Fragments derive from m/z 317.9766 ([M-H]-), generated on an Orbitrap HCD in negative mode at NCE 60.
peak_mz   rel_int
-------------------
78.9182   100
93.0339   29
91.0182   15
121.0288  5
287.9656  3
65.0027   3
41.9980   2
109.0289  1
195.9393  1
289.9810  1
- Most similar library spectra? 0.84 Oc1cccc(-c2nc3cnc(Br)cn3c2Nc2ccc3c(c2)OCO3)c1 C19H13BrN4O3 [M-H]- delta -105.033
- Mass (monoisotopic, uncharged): 318.9844
- Molecular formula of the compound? C14H10BrNO3
- Precursor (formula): C14H9BrNO3-
- Interpreted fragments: 287.9656 C13H7BrNO2-, 121.0288 C7H5O2-, 93.0339 C6H5O-, 91.0182 C6H3O-, 78.9182 Br-
- Suggested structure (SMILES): O=C(Nc1cccc(Br)c1)c1ccc2c(c1)OCO2
